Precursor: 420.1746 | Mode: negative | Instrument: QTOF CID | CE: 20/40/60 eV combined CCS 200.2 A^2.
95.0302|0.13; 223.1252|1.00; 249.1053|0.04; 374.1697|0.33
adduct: [M+HCOO]-
candidate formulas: C14H31ClFN3O3S (+1.4 ppm), C20H23F2N3O2 (+1.5 ppm), C14H26ClN7O3 (-5.8 ppm), C14H28ClF2N3O4 (+7.3 ppm), C11H27ClFN7O4 (-8.8 ppm); 70 CHNOPSFCl formulas within 10 ppm
formula: C20H23F2N3O2
precursor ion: C21H24F2N3O4-
groups: amide; urea; benzene ring; aryl fluoride
smiles: c1cc(CNC(=O)C(CCC)NC(=O)NCc2ccc(F)cc2)ccc1F
